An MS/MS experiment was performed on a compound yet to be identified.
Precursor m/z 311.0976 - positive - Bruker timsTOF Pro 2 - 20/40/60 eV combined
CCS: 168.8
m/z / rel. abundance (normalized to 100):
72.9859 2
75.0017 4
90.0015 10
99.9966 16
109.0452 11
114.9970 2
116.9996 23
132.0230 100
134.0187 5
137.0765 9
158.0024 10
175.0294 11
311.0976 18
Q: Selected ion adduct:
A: [M+H]+
Q: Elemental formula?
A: C13H15FN4O2S
Q: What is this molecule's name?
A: 1-[2-(3-fluorophenyl)propan-2-yl]-3-(5-methoxy-1,3,4-thiadiazol-2-yl)urea
Q: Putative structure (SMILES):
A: COc1nnc(NC(=O)NC(C)(C)c2cccc(F)c2)s1
